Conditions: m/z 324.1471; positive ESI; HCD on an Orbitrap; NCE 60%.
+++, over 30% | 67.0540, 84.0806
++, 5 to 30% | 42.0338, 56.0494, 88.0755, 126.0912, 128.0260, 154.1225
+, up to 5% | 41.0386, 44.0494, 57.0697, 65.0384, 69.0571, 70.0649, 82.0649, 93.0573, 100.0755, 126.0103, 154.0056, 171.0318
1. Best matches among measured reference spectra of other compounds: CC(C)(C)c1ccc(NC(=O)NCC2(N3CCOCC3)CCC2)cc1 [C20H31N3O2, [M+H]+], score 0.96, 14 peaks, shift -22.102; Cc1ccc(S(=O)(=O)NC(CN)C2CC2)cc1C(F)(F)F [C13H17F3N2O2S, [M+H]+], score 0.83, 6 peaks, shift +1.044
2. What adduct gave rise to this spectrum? [M+H]+
3. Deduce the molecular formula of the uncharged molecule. C16H22ClN3O2
4. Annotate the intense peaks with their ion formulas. 88.0755 C4H10NO+; 84.0806 C5H10N+; 67.0540 C5H7+
5. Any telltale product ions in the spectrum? 57.0697 = butyl cation
6. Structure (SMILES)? O=C(NCC1(N2CCOCC2)CCC1)Nc1ccccc1Cl
